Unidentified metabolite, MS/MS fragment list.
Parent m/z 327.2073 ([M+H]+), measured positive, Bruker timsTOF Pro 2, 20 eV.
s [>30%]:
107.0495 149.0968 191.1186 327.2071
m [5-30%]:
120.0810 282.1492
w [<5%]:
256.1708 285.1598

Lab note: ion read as [M+H]+, so M = 327.2073 - 1.0073 = 326.2000 Da.
10 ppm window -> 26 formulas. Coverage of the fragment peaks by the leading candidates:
C14H32Cl2N4 -1.2 ppm, 95%
C17H27FN2O3 -1.7 ppm, 95%
C20H26N2O2 +1.8 ppm, 100%
C15H27ClN6 +4.4 ppm, 100%
C13H23FN8O +6.6 ppm, 100%
Both C20H26N2O2 and C15H27ClN6 annotate the same product ions, yet the formula is C20H26N2O2 (+1.8 ppm, RDBE 9).
The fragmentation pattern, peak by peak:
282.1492 C18H20NO2+, loss of dimethylamine or ethylamine (C2H7N)
191.1186 C11H15N2O+, loss of C9H12O
149.0968 C10H13O+, loss of C10H14N2O
120.0810 C8H10N+, loss of C12H17NO2
107.0495 C7H7O+, loss of C13H20N2O; hydroxybenzyl
Suggested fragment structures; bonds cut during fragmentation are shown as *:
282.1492 *C(=O)c1ccc(C)c(NCc2ccc(OCCC)cc2)c1
191.1186 *CNc1cc(C(=O)NCC)ccc1C
149.0968 *Cc1ccc(OCCC)cc1
120.0810 *CNc1cc(*)ccc1C
Pretty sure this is CCCOc1ccc(CNc2cc(C(=O)NCC)ccc2C)cc1 - formula checks out as C20H26N2O2.
